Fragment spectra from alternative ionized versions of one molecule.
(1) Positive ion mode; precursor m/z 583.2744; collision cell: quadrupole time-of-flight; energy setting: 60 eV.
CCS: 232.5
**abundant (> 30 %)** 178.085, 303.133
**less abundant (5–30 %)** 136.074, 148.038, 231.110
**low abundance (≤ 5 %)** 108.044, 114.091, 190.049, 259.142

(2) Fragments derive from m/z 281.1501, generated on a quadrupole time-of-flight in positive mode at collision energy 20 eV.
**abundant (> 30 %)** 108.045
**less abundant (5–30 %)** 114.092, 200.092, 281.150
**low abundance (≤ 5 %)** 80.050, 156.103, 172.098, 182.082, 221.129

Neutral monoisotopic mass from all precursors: 280.1426 from 583.2744 as [2M+Na]+; 280.1428 from 281.1501 as [M+H]+.
Q: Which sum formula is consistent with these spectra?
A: C14H20N2O4
Q: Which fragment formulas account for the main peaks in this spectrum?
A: from the [2M+Na]+ precursor, 303.133 C14H20N2NaO4+; 231.110 C11H16N2NaO2+; 178.085 C8H13NNaO2+; 148.038 C6H7NNaO2+; 136.074 C6H11NNaO+
Q: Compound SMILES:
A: Cn1cccc1C(=O)N(CCC(=O)O)CC1CCCO1
